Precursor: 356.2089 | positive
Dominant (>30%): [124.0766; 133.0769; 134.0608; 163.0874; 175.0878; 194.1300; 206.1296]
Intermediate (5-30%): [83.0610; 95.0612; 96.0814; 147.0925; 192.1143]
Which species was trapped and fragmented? [M+H]+
Anyone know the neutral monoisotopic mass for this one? 355.2008
Assigned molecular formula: C19H25N5O2
Exercise: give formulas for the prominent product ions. 163.0874 C9H11N2O+, 134.0608 C8H8NO+, 124.0766 C7H10NO+
Contained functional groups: amide, lactam, pyridine, imidazole
Annotation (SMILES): c1(CC(=O)NCC2CCC(=O)N(C)C2c2nccn2C)ccc(C)nc1
Instrument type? Bruker timsTOF Pro 2
Which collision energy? 40 eV
Collision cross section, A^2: 183.6
